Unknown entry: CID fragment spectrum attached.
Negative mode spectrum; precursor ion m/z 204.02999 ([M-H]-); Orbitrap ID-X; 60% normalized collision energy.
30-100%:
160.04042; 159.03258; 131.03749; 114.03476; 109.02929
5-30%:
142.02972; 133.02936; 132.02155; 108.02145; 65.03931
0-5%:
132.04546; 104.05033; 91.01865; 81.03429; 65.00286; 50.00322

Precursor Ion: C10H6NO4-
Formula: C10H7NO4
Rdbe: 8
Groups: carboxylic acid; phenol; nitrile; benzene ring
Smiles: N#CC(=Cc1ccc(O)c(O)c1)C(=O)O
